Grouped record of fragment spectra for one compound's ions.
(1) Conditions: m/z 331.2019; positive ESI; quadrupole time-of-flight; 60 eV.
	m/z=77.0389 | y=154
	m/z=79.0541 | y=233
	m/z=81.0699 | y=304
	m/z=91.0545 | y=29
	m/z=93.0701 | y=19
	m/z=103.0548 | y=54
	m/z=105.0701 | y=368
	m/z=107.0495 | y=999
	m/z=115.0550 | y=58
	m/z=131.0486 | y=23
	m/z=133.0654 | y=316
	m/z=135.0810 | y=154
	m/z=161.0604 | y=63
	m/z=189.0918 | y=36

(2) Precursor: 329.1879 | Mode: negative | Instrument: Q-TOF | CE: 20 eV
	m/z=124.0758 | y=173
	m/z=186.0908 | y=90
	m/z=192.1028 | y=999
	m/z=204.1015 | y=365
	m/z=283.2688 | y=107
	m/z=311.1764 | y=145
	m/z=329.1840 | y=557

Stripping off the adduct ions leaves 330.1946 from 331.2019 as [M+H]+, 330.1952 from 329.1879 as [M-H]-.
- Suggest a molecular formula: C19H26N2O3
- Label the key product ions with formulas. from the [M+H]+ precursor, 133.0654 C9H9O+, 107.0495 C7H7O+, 105.0701 C8H9+, 81.0699 C6H9+, 79.0541 C6H7+
- Proposed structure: CCOc1ccc(CC(CNC(=O)C2CC=CCC2)C(N)=O)cc1
